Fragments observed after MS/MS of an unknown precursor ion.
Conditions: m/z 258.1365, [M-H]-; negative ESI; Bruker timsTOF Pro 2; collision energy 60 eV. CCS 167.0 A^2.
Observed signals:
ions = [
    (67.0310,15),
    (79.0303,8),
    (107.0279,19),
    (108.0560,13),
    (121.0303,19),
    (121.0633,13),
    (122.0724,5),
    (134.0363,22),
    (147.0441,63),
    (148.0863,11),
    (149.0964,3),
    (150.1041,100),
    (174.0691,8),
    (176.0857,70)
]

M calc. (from [M-H]-): 258.1365 + 1.0073 = 259.1438 Da
Against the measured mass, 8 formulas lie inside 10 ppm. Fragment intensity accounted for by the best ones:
C13H17N5O +1.8 ppm, 85%
C10H18FN5O2 -2.6 ppm, 68%
C11H22N3O2P -4.6 ppm, 65%
Final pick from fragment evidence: C13H17N5O, at +1.8 ppm, RDBE 8.
Identify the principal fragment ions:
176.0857 C9H10N3O-, loss of C4H6N2
150.1041 C8H12N3-, loss of C5H4N2O
147.0441 C7H5N3O-, loss of C6H11N2
134.0363 C6H4N3O-, loss of C7H12N2
121.0303 C5H3N3O-, loss of C8H13N2
108.0560 C5H6N3-, loss of C8H10N2O
107.0279 C5H3N2O-, loss of C8H13N3
79.0303 C4H3N2-, loss of C9H13N3O
67.0310 C3H3N2-, loss of C10H13N3O
Fragmentation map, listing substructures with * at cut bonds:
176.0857 *C(=O)Nc1cc(C2CCCC2)[nH]n1
150.1041 *Nc1cc(C2CCCC2)[nH]n1
121.0303 *CC(=O)Nc1cc(*)[nH]n1
107.0279 *C(=O)Cn1cccn1
Compound: N-(5-cyclopentyl-1H-pyrazol-3-yl)-2-(1H-pyrazol-1-yl)acetamide. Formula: C13H17N5O. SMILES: O=C(Cn1cccn1)Nc1cc(C2CCCC2)[nH]n1.
